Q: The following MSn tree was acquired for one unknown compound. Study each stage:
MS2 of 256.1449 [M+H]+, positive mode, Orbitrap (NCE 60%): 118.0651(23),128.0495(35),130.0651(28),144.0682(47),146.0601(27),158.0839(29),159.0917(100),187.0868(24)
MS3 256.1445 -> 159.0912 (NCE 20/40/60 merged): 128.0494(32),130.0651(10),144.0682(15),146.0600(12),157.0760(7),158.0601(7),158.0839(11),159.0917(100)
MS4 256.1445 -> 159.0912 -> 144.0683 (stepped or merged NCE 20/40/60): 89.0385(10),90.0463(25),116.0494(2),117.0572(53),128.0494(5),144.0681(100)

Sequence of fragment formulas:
C15H18N3O+ -(C5H7NO)-> C10H11N2+ -(CH3)-> C9H8N2+
formula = C15H17N3O
smiles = CNc1cc(C(=O)N2CCCC2)c2ccccc2n1
